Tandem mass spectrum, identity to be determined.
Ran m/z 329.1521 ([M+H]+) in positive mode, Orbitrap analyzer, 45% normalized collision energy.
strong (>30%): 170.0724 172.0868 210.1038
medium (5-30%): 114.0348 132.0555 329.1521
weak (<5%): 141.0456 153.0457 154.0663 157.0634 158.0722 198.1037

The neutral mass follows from [M+H]+ as 329.1521 - 1.0073 = 328.1448 Da.
Elemental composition C16H17FN6O (+0.1 ppm, RDBE 11), picked from 27 formulas within 5 ppm.
Product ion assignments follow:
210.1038 C10H13FN3O+, loss of C6H5N3
198.1037 C9H13FN3O+, loss of C7H5N3
172.0868 C10H10N3+, loss of C6H8FN3O
170.0724 C7H9FN3O+, loss of C9H9N3
158.0722 C6H9FN3O+, loss of C10H9N3
132.0555 C7H6N3+, loss of C9H12FN3O
Annotated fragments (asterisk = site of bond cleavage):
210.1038 *CC(C*)CN(C)c1nc(C)c(F)c(=O)[nH]1
172.0868 *CC1CN(c2ccc(C#N)cn2)C1
170.0724 *CN(C)c1nc(C)c(F)c(=O)[nH]1
158.0722 *N(C)c1nc(C)c(F)c(=O)[nH]1
The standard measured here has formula C16H17FN6O and structure c1(N(C)CC2CN(c3ccc(C#N)cn3)C2)nc(C)c(F)c(=O)[nH]1.
